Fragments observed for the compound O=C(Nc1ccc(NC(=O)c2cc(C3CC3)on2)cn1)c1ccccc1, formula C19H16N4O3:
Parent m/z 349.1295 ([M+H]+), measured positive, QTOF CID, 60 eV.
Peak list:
77.039:100 (C6H5+), 80.050:3 (C5H6N+), 91.029:10 (C5H3N2+), 92.037:3 (C5H4N2+), 105.034:79 (C7H5O+), 119.025:30 (C6H3N2O+), 137.035:3 (C6H5N2O2+), 222.066:8 (C13H8N3O+)
CCS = 192.1
